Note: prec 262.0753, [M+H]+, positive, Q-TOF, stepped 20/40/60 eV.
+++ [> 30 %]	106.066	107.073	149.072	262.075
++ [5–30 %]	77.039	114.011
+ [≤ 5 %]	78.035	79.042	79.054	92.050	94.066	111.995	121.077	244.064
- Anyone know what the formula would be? C13H12ClN3O
- Can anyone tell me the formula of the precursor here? C13H13ClN3O+
- Canonical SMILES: Cc1ccc(CNC(=O)c2cc(Cl)ccn2)cn1
